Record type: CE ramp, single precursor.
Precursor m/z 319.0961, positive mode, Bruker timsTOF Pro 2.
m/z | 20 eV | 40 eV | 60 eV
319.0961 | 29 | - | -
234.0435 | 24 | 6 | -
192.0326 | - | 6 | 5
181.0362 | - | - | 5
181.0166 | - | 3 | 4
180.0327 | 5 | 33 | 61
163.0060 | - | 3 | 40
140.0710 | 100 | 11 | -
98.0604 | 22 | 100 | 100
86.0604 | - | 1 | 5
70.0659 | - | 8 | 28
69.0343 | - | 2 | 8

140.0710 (C7H10NO2+) dominates at low energy and 98.0604 (C5H8NO+) at high energy.
Adduct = [M+H]+
Fragments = 234.0435 C11H9ClN3O+; 180.0327 C8H7ClN3+; 163.0060 C8H4ClN2+; 140.0710 C7H10NO2+; 98.0604 C5H8NO+; 70.0659 C4H8N+
Formula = C15H15ClN4O2
Smiles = C1CC(=O)N(CCC(=O)Nc2ccc3cc(Cl)cnc3n2)C1
Name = N-(6-chloro-1,8-naphthyridin-2-yl)-3-(2-oxopyrrolidin-1-yl)propanamide
